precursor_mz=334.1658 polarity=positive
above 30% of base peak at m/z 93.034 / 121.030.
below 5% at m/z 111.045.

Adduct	[M+H]+
Neutral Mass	333.1576
Formula	C18H23NO5
Rdbe	8
Groups	carboxylic acid; amide; benzene ring; morpholine
Smiles	O=C(O)C1COCCN1C(=O)c1cccc(OC2CCCCC2)c1
Instrument	Bruker timsTOF Pro 2
Collision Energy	60 eV
Ccs	185.6
